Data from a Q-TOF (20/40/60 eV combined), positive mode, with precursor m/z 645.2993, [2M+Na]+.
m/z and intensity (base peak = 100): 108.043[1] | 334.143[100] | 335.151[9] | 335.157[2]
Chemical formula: C17H18FN5. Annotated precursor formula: C34H36F2N10Na+. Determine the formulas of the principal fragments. 334.143 C17H18FN5Na+. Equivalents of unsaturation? 11. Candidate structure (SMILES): N#Cc1c(N2CCN(c3ccccc3F)CC2)nnc(C)c1C.
